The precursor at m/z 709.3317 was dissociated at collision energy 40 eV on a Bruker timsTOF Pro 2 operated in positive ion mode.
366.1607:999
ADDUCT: [2M+Na]+
FORMULA: C16H23F2N3O3
PRECURSOR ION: C32H46F4N6NaO6+
